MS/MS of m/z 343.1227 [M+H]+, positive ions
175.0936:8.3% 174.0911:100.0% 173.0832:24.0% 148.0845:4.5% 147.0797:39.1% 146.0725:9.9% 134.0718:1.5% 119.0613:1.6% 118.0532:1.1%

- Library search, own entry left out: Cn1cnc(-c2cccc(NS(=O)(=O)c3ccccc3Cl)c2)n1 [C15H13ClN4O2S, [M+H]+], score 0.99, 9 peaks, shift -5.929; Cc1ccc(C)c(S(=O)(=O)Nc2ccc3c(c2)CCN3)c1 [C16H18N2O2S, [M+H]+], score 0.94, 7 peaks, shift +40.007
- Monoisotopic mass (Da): 342.1150
- Which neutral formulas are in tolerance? C17H18N4O2S (+1.1 ppm), C14H17ClF2N6 (-5.0 ppm), C16H20ClF5 (-5.7 ppm), C13H18N4O7 (-6.2 ppm); 77 CHNOPSFCl formulas within 10 ppm
- Determine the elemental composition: C17H18N4O2S
- What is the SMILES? Cc1ccc(C)c(S(=O)(=O)Nc2cccc(-c3ncn(C)n3)c2)c1
- Instrument: Bruker timsTOF Pro 2
- Collision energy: 40 eV
- Collision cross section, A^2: 186.7
